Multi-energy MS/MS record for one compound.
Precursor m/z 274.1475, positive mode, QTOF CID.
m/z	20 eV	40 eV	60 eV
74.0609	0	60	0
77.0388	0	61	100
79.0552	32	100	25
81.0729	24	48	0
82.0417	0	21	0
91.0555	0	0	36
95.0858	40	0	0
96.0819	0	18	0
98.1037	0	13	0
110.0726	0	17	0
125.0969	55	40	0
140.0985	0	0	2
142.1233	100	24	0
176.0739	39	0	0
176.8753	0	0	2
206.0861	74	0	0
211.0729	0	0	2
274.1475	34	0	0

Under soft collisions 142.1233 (C8H16NO+) leads; under hard collisions 77.0388 (C6H5+) leads.
Q: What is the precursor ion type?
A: [M+H]+
Q: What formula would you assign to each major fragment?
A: 206.0861 C8H16NO3S+, 176.0739 C7H14NO2S+, 142.1233 C8H16NO+, 125.0969 C8H13O+, 110.0726 C7H10O+, 96.0819 C6H10N+, 95.0858 C7H11+, 91.0555 C7H7+
Q: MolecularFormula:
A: C13H23NO3S
Q: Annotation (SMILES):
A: C(C1CCC1)S(=O)(=O)NC1CCOC2(CCC2)C1
Q: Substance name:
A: 1-cyclobutyl-N-{5-oxaspiro[3.5]nonan-8-yl}methanesulfonamide
